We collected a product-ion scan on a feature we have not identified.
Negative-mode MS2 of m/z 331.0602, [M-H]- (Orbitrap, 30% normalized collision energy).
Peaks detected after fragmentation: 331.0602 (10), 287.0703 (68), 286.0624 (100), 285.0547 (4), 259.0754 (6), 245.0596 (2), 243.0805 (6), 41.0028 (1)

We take [M-H]-, so the intact neutral weighs 331.0602 + 1.0073 = 332.0675 Da.
Of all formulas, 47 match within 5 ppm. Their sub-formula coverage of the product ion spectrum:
C12H16N2O7S -1.0 ppm, 100%
C12H13F5O5 -2.5 ppm, 100%
C20H12O5 -3.0 ppm, 100%
Result: C20H12O5 (-3.0 ppm, RDBE 15). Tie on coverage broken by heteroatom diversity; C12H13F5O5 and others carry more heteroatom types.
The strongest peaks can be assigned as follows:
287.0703 C19H11O3-, loss of carbon dioxide (CO2)
286.0624 C19H10O3-, loss of CHO2
285.0547 C19H9O3-, loss of formic acid (or H2O + CO) (CH2O2)
259.0754 C18H11O2-, loss of C2O3
243.0805 C18H11O-, loss of C2O4
Parts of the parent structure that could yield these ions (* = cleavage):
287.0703 *c1ccccc1C1(*)c2ccc(O)cc2Oc2cc(O)ccc21
286.0624 *c1ccccc1C1(*)c2ccc(O)cc2Oc2cc(O)ccc21
285.0547 *c1ccccc1C1(*)c2ccc(O)cc2Oc2cc(O)ccc21
Chemical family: 1-benzopyrans
Identified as fluorescein (C20H12O5); SMILES: O=C1OC2(c3ccc(O)cc3Oc3cc(O)ccc32)c2ccccc21
